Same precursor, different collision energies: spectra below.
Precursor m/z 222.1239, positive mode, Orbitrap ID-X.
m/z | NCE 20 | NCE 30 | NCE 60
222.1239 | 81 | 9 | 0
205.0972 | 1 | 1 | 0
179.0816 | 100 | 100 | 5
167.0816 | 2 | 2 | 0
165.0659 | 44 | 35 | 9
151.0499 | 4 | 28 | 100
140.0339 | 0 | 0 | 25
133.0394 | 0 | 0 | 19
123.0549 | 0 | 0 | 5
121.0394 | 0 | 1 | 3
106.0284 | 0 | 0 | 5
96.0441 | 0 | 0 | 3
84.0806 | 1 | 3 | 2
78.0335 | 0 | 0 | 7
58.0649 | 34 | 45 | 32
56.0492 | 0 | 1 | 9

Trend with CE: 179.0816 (C9H11N2O2+) dominant early, 151.0499 (C7H7N2O2+) dominant late.
Which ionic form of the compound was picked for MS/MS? [M+H]+. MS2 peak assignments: 179.0816 C9H11N2O2+, 165.0659 C8H9N2O2+, 151.0499 C7H7N2O2+, 133.0394 C7H5N2O+, 58.0649 C3H8N+. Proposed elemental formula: C11H15N3O2. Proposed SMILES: C1CN(c2ccc(C(=O)O)cn2)CCCN1.
